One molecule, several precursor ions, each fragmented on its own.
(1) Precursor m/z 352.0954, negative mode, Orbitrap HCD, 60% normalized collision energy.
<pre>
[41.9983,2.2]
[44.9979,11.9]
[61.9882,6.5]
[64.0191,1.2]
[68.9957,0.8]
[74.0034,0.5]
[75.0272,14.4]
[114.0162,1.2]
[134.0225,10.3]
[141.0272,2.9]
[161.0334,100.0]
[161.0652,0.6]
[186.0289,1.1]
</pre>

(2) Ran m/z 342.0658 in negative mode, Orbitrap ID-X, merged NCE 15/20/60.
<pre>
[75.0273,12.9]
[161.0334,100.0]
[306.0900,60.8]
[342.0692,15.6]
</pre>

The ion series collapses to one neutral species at 307.0972 from 352.0954 as [M+HCOO]-; 307.0964 from 342.0658 as [M+Cl]-.
FORMULA	C12H16F3N3OS
FRAGMENTS	from the [M+Cl]- precursor, 306.0900 C12H15F3N3OS-; 161.0334 C6H4F3N2-; 75.0273 C3H7S-
SMILES	CC(C)SCCNC(=O)Nc1cc(C(F)(F)F)ccn1
